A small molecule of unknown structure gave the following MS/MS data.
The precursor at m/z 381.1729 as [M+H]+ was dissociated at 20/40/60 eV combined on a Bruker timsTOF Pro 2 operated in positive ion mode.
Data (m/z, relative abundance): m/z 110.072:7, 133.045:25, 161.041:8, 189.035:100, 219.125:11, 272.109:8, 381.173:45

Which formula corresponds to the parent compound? C21H21FN4O2. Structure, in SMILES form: CN(c1cccnn1)C1CCN(C(=O)c2occc2-c2ccc(F)cc2)CC1.
